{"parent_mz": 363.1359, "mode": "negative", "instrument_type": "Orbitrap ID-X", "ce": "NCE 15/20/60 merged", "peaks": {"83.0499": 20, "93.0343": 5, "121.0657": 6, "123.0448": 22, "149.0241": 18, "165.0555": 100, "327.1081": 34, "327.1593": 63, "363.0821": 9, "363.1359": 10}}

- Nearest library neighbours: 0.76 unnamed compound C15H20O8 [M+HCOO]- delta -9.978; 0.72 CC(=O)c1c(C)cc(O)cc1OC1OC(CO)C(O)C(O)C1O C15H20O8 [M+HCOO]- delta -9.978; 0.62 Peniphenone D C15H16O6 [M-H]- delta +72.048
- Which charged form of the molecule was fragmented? [M+Cl]-
- If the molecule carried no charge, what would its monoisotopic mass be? 328.1675
- Formula: C20H24O4
- Top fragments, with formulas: 327.1593 C20H23O4-, 121.0657 C8H9O-, 93.0343 C6H5O-, 83.0499 C5H7O-
- Suggested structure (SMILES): COC(CCc1ccc(O)cc1)CC(=O)CCc1ccc(O)cc1
